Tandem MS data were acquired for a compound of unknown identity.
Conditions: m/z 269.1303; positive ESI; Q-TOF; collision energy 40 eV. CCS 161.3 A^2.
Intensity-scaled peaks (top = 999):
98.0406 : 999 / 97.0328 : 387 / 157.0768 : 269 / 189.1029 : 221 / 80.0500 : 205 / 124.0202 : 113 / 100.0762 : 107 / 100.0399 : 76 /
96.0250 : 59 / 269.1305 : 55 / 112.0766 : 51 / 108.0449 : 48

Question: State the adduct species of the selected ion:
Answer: [M+H]+
Question: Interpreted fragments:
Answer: 124.0202 C6H3FNO+; 112.0766 C6H10NO+; 100.0762 C5H10NO+; 100.0399 C4H6NO2+; 98.0406 C5H5FN+; 97.0328 C5H4FN+; 96.0250 C5H3FN+; 80.0500 C5H6N+
Question: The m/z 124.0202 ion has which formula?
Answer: C6H3FNO+
Question: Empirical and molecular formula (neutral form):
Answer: C13H17FN2O3
Question: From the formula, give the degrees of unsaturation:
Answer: 6
Question: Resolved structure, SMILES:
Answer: c1cc(C(=O)N2CC(OC)CC2COC)c(F)cn1
Question: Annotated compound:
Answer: 3-fluoro-4-[(2S,4S)-4-methoxy-2-(methoxymethyl)pyrrolidine-1-carbonyl]pyridine
